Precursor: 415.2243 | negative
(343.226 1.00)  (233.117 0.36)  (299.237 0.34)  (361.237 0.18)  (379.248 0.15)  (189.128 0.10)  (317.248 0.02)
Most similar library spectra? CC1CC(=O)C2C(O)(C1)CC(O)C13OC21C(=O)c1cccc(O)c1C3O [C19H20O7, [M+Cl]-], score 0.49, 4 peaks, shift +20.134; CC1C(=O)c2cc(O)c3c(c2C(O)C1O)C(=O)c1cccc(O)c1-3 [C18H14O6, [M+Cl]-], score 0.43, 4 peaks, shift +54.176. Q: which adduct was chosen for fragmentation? [M+Cl]-. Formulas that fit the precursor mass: C16H37N4O4P (-0.9 ppm), C22H36O5 (-3.6 ppm), C16H34F2N6S (+4.0 ppm); 13 CHNOPSFCl formulas within 5 ppm. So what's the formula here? C22H36O5. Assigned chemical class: Fatty acids and conjugates. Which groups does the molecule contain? carboxylic acid, ketone, alcohol. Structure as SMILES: CCCCC(C)CC(O)C=CC1C(O)CC(=O)C1CCCCC=CC(=O)O. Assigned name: Limaprost. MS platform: Orbitrap ID-X. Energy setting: NCE 20%.
